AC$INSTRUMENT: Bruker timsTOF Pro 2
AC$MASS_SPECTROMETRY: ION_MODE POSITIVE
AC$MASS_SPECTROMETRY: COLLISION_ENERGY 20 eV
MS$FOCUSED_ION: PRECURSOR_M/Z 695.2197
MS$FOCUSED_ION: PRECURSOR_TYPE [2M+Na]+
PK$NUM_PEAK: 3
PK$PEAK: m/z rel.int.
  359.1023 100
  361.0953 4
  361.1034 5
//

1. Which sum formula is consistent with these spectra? C16H20N2O4S
